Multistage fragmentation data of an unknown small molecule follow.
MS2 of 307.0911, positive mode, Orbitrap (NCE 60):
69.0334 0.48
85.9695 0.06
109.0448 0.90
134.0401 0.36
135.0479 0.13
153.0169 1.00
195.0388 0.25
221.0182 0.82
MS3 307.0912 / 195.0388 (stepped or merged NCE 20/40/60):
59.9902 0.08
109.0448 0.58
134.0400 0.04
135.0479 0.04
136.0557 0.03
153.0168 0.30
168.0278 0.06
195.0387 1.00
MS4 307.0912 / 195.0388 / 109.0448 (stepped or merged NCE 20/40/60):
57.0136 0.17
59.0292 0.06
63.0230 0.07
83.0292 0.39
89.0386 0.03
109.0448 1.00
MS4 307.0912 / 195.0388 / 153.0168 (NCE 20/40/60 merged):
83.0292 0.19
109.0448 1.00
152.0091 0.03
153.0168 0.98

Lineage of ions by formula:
C15H16FN2O2S+, minus C6H8O2 gives C9H8FN2S+, minus CH2N2 gives C8H6FS+
adduct	[M+H]+
formula	C15H15FN2O2S
smiles	CC1OCCC1C(=O)Nc1ncc(-c2ccc(F)cc2)s1
